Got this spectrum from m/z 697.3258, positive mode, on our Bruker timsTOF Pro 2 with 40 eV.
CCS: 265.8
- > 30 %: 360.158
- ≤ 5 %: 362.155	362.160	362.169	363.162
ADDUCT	[2M+Na]+
NEUTRAL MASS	337.1678
FORMULA	C21H23NO3
RDBE	11
